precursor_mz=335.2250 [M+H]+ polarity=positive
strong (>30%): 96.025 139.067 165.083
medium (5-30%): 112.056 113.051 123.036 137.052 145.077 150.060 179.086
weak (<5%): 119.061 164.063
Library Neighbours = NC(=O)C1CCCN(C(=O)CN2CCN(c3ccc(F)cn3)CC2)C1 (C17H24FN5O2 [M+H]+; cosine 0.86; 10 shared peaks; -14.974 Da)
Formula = C18H27FN4O
Smiles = c1(N2CCN(C(C)C(=O)N3CCCCCC3)CC2)ncccc1F
Instrument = Bruker timsTOF Pro 2
Collision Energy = 60 eV
Ccs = 182.0
